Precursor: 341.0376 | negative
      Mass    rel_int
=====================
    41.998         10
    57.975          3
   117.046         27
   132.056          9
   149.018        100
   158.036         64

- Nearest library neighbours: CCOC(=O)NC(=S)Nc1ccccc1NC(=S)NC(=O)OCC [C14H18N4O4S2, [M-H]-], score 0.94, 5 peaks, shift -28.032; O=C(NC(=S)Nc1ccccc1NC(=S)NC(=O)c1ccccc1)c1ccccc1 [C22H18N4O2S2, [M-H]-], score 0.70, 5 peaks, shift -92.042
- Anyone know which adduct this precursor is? [M-H]-
- State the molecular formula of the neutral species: C12H14N4O4S2
- Fragment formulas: 149.018 C7H5N2S-; 41.998 CNO-
- Structural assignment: COC(=O)N=C(S)Nc1ccccc1NC(S)=NC(=O)OC
- MS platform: Orbitrap ID-X
- Which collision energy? NCE 60%
